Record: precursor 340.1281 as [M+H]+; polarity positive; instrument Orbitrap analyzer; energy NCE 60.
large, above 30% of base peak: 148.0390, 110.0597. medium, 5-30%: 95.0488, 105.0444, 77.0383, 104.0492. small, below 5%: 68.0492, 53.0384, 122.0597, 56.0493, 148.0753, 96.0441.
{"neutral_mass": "339.1219", "precursor_ion": "C18H18N3O4+", "fragments": "148.0390 C8H6NO2+; 110.0597 C6H8NO+; 104.0492 C7H6N+; 77.0383 C6H5+; 68.0492 C4H6N+", "diagnostic_ions": "77.0383 = phenyl", "formula": "C18H17N3O4", "rdbe": "12", "groups": "amide; benzene ring; pyridine", "smiles": "Cc1cc(OC2CN(C(=O)Cn3c(=O)oc4ccccc43)C2)ccn1"}
